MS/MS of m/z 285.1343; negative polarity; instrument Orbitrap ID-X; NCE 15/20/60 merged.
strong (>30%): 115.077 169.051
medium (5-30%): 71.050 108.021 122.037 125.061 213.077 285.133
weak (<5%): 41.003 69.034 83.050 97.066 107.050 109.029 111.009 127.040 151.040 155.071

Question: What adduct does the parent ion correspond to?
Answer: [M-H]-
Question: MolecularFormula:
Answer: C14H22O6
Question: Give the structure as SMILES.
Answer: CCC(C)(C(=O)CC1C(=O)OC(C)(O)C1C)C(=O)OC
Question: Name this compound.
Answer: methyl 2-ethyl-4-[(3R,4R,5S)-5-hydroxy-4,5-dimethyl-2-oxooxolan-3-yl]-2-methyl-3-oxobutanoate
